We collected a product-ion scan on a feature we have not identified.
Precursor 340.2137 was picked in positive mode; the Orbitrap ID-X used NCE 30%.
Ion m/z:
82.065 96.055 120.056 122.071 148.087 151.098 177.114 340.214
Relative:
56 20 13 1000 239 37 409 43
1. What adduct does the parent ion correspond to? [M+H]+
2. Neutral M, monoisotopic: 339.2059
3. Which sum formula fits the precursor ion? C19H26N5O+
4. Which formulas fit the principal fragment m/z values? 177.114 C9H13N4+; 151.098 C7H11N4+; 148.087 C8H10N3+; 122.071 C6H8N3+; 82.065 C5H8N+
5. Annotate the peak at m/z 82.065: C5H8N+
6. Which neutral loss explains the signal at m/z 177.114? C10H13NO
7. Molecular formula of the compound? C19H25N5O
8. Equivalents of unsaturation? 10
9. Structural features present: amide; tertiary amine; aniline nitrogen; benzene ring; piperazine
10. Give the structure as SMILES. Cc1cc(C)c(NC(=O)CN2CCN(c3cccnn3)CC2)c(C)c1
